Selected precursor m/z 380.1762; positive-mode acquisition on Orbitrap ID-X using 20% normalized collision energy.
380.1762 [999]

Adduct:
[M+H]+
What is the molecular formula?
C25H21N3O
